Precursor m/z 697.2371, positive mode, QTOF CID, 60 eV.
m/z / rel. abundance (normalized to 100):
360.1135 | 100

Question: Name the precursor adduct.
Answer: [2M+Na]+
Question: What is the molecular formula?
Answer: C16H17F2N3O3
